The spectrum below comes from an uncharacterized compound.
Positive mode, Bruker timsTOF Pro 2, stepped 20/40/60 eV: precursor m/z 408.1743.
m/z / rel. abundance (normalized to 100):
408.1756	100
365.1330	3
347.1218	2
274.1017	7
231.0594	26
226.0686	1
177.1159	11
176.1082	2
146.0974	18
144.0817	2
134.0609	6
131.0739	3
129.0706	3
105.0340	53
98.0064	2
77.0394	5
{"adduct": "[M+H]+", "neutral_mass": "407.1667", "precursor_ion": "C23H26N3O2S+", "fragments": "274.1017 C14H16N3OS+, 231.0594 C12H11N2OS+, 177.1159 C11H15NO+, 146.0974 C10H12N+, 105.0340 C7H5O+", "diagnostic_ions": "105.0340 = benzoyl, 77.0394 = phenyl", "formula": "C23H25N3O2S", "rdbe": "13", "groups": "amide, tertiary amine, benzene ring, morpholine, thiazole", "smiles": "CC1(c2ccccc2)CN(Cc2csc(CNC(=O)c3ccccc3)n2)CCO1", "name": "N-({4-[(2-methyl-2-phenylmorpholin-4-yl)methyl]-1,3-thiazol-2-yl}methyl)benzamide"}
